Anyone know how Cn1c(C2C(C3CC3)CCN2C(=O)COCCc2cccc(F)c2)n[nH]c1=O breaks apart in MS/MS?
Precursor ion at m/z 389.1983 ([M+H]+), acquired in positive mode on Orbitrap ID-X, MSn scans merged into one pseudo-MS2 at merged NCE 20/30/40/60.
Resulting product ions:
ABUNDANT, >30%: 103.0541 110.0964 123.0604 180.1131 192.1130. LESS ABUNDANT, 5-30%: 51.0229 55.0290 68.0494 69.0572 77.0385 79.0541 81.0698 91.0541 93.0698 95.0490 112.0504 163.0739 176.0818 389.1981. LOW ABUNDANCE, <5%: 75.0228.
